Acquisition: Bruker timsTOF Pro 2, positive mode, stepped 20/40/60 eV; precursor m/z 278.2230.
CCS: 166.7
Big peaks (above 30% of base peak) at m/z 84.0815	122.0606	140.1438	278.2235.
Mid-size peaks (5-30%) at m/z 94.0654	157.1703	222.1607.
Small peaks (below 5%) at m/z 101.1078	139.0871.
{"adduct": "[M+H]+", "precursor_ion": "C16H28N3O+", "formula": "C16H27N3O", "groups": "phenol, secondary amine, tertiary amine, pyridine, piperidine", "name": "2-{[(1-tert-butylpiperidin-4-yl)amino]methyl}-6-methylpyridin-3-ol", "smiles": "Cc1ccc(O)c(CNC2CCN(C(C)(C)C)CC2)n1"}
